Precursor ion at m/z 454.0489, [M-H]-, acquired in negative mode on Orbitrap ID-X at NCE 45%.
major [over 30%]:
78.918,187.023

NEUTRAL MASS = 455.0569
FORMULA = C18H17BrF3N5O
FRAGMENTS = 187.023 C6H2F3N4-, 78.918 Br-
DIAGNOSTIC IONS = 78.918 = bromide
RDBE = 11
SMILES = FC(F)(F)c1nnc2ccc(NCC3(c4cccc(Br)c4)CCOCC3)nn12
